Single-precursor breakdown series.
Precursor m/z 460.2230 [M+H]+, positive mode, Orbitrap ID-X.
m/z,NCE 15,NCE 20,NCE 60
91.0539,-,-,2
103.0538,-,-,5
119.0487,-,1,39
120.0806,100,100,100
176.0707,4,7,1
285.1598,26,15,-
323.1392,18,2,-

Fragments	323.1392 C19H19N2O3+; 285.1598 C17H21N2O2+; 120.0806 C8H10N+; 119.0487 C8H7O+
Formula	C27H29N3O4
Smiles	CCOc1ccc(NC(=O)C(Cc2ccccc2)NC(=O)CNC(=O)c2ccc(C)cc2)cc1
